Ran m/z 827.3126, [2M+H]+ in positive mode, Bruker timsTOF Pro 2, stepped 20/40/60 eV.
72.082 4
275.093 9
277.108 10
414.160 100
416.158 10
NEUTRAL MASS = 413.1522
FORMULA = C20H23N5O3S
PRECURSOR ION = C40H47N10O6S2+
FRAGMENTS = 275.093 C16H11N4O+; 72.082 C4H10N+
SMILES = CCN(CC)S(=O)(=O)c1cc(NC(=O)c2cnn(-c3cccnc3)c2)ccc1C
